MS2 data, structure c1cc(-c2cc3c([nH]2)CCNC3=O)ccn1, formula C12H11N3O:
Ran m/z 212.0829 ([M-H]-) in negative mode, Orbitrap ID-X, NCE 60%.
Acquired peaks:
strong (>30%): 41.998 [CNO-]
medium (5-30%): 212.082 [C12H10N3O-] 156.069 [C10H8N2-] 210.066 143.061 [C9H7N2-] 169.077 [C11H9N2-] 182.072 [C11H8N3-] 185.071 [C11H9N2O-]
weak (<5%): 78.034 [C5H4N-] 157.076 [C10H9N2-] 145.041
